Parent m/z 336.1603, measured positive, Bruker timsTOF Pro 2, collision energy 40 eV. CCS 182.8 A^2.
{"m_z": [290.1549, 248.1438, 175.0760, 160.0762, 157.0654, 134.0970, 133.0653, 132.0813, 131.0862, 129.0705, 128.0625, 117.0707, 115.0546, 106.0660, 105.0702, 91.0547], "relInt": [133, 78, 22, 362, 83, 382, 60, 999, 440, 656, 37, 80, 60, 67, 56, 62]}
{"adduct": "[M+H]+", "candidate_formulas": "C21H21NO3 (+2.6 ppm), C15H22N5O2P (+5.7 ppm), C14H18FN7O2 (+7.2 ppm); 43 CHNOPSFCl formulas within 10 ppm", "formula": "C21H21NO3", "fragments": "160.0762 C10H10NO+; 134.0970 C9H12N+; 132.0813 C9H10N+; 131.0862 C10H11+; 129.0705 C10H9+", "diagnostic_ions": "91.0547 = benzyl/tropylium", "smiles": "O=C(CC1(C(=O)O)Cc2ccccc2C1)Nc1ccc2c(c1)CCC2"}
